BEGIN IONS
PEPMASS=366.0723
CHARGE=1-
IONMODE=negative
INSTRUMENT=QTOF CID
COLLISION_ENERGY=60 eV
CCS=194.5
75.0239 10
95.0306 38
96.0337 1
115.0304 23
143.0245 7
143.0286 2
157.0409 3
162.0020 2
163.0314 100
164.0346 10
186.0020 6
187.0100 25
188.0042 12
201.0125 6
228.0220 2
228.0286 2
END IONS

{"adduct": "[M-H]-", "neutral_mass": "367.0791", "precursor_ion": "C19H13FN3O2S-", "fragments": "187.0100 C10H5NOS-; 95.0306 C6H4F-; 75.0239 C6H3-", "formula": "C19H14FN3O2S", "rdbe": "14", "groups": "amide, methoxy, nitrile, benzene ring, thiazole, aryl fluoride", "smiles": "COc1ccc(-c2csc(NC(=O)c3ccccc3F)n2)cc1CC#N"}
